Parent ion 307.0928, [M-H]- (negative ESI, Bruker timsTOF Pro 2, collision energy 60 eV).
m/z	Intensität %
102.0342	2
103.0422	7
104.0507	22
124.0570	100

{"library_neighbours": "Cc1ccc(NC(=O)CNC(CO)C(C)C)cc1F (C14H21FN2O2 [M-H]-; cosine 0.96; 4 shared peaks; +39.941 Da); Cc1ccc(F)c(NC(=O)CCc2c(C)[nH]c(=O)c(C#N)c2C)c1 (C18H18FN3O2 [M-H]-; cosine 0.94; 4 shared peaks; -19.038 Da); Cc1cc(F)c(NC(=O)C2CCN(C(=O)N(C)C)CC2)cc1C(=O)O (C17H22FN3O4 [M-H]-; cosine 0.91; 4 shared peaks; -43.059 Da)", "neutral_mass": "308.0995", "formula": "C15H17FN2O2S", "smiles": "Cc1cc(CSC(C)C(=O)Nc2ccc(C)c(F)c2)on1"}
